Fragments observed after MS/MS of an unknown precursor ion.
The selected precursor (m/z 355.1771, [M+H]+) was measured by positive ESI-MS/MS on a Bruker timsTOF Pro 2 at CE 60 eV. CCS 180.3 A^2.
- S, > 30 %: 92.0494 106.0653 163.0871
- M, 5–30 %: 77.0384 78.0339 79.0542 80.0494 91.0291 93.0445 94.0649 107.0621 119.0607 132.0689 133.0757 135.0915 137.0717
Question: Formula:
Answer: C19H22N4O3
Question: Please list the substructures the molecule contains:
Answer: amide, aniline nitrogen, benzene ring, pyridine, morpholine
Question: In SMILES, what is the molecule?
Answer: CC(=O)Nc1ccc(NC(=O)c2cc(N3CCOCC3)ccn2)cc1C
